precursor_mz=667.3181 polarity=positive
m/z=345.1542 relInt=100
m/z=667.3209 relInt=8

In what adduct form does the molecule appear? [2M+Na]+
Which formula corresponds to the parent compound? C15H22N4O4
double_bond_equivalents: 7
MS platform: Bruker timsTOF Pro 2
CE: 20 eV
CCS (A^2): 248.5
